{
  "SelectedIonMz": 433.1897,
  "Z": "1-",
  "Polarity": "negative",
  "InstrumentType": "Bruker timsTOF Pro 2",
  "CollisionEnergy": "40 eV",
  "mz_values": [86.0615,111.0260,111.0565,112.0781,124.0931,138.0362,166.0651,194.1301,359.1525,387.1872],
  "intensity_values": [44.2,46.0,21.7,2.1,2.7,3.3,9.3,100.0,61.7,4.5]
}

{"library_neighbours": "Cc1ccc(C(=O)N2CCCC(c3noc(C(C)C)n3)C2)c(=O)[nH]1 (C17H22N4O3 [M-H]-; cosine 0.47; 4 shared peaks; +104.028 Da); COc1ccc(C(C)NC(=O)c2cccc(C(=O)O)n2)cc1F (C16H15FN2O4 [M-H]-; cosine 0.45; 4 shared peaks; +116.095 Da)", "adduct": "[M+HCOO]-", "neutral_mass": "388.1911", "formula": "C20H25FN4O3", "smiles": "CC(C)c1nc(C2CCN(C(=O)NC3CCOc4ccc(F)cc43)CC2)no1"}
